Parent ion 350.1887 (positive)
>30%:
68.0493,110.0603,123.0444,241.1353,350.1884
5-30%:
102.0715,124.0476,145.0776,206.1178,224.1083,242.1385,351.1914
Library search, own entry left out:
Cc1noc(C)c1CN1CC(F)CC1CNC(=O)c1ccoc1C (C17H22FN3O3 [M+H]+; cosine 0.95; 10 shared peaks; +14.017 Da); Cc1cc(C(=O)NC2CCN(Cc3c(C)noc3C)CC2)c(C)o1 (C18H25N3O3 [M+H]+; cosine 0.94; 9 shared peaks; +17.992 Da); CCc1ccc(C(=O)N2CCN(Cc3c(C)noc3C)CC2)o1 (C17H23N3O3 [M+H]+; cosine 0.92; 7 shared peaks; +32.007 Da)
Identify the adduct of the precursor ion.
[M+H]+
Neutral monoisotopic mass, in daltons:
349.1802
Formula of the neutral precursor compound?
C18H24FN3O3
Candidate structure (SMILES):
O=C(NCC1CC(F)CN1Cc1c(C)noc1C)c1cc(C)oc1C
MS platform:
Bruker timsTOF Pro 2
Which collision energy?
20/40/60 eV combined
CCS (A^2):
181.8
